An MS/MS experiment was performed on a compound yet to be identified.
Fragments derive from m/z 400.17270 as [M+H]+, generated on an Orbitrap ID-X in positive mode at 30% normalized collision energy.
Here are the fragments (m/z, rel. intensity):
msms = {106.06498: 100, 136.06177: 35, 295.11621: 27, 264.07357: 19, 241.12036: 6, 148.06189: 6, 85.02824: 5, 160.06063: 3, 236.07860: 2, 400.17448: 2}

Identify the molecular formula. C18H21N7O4
Ontology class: Purine nucleosides
Q: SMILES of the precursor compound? CNC(=O)C1OC(n2cnc3c(NCc4ccc(N)cc4)ncnc32)C(O)C1O
Known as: Ab-meca
